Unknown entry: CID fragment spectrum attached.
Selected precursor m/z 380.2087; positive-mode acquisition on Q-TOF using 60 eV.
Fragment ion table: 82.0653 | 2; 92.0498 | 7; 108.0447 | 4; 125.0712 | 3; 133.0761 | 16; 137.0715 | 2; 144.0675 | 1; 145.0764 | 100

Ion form [M+H]+; neutral M computed as 380.2087 - 1.0073 = 379.2014.
Elemental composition C21H25N5O2 (+1.6 ppm, RDBE 12), picked from 43 formulas within 10 ppm.
Taking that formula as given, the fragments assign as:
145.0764 C9H9N2+, loss of C12H17N3O2
133.0761 C8H9N2+, loss of C13H17N3O2
108.0447 C6H6NO+, loss of C15H20N4O
92.0498 C6H6N+, loss of C15H20N4O2
Fragmentation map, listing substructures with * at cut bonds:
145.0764 *Cc1cnc2cc(C)ccn12
133.0761 *c1cnc2cc(C)ccn12
108.0447 *Cc1cc(O*)ccn1
92.0498 *Cc1cc(*)ccn1
With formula C21H25N5O2, the structure that explains the spectrum is CC(=O)NCc1cc(OC2CCN(Cc3cnc4cc(C)ccn34)C2)ccn1.
